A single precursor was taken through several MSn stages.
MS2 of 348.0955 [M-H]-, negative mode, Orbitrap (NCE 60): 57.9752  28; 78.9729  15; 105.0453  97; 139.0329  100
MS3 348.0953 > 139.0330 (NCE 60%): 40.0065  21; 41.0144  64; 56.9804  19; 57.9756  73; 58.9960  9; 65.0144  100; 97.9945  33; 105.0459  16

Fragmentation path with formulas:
C15H18N5OS2- -(C9H11N3OS)-> C6H7N2S-
Which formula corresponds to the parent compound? C15H19N5OS2. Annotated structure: O=C(Nc1nc(C2CC2)cs1)NC1CCN(c2nccs2)CC1.
